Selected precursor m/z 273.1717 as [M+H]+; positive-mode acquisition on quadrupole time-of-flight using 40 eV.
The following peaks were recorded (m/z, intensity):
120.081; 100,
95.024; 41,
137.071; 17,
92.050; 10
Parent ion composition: C15H21N4O+. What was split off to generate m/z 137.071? C8H12N2. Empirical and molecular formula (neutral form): C15H20N4O. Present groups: amide; pyridine; pyrazole. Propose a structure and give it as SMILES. Cc1cccnc1CCNC(=O)c1ccn(C(C)C)n1.
